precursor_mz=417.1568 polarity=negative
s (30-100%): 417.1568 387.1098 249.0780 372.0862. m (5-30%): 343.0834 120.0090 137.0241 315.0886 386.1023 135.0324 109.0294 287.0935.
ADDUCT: [M-H]-
FORMULA: C23H22N4O4
FRAGMENTS: 387.1098 C21H15N4O4-, 386.1023 C21H14N4O4-, 249.0780 C14H9N4O-
SMILES: COc1cc(C(=O)Nc2ccc(-c3cn4ccc(C)nc4n3)cc2)cc(OC)c1OC
INSTRUMENT: Orbitrap ID-X, MSn scans merged into one pseudo-MS2
COLLISION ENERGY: NCE 20/40/45/60 merged
